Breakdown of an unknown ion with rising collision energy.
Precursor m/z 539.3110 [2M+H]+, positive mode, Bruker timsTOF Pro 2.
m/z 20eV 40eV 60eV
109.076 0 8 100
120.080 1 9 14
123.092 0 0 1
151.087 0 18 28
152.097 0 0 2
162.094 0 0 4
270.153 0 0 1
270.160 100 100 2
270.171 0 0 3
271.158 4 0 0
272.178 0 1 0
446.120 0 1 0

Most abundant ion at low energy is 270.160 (C16H20N3O+); at high energy it is 109.076 (C6H9N2+).
Question: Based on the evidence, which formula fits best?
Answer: C16H19N3O
Question: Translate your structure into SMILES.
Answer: Cc1n[nH]c(C)c1CCC(=O)N1CCc2ccccc21
